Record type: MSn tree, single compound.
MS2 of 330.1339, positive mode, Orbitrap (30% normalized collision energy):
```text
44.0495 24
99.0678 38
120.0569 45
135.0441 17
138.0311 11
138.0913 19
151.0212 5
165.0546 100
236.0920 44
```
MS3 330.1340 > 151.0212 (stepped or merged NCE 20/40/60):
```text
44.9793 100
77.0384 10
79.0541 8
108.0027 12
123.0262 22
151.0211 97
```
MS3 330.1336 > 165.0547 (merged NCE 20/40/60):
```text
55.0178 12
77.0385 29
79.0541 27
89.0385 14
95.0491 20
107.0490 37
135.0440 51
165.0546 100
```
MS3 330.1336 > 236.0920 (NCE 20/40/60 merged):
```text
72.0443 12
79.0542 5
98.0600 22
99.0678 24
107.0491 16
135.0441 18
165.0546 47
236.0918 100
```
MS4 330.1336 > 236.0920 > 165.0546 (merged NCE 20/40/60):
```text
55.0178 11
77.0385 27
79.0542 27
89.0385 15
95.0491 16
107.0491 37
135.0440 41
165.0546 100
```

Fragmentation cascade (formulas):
C18H20NO5+ -(C9H11NO2)-> C9H9O3+
C18H20NO5+ -(C6H6O)-> C12H14NO4+ -(C3H5NO)-> C9H9O3+
Adduct	[M+H]+
Formula	C18H19NO5
Smiles	CC(Oc1ccc2c(c1)OCO2)C(=O)NCCOc1ccccc1
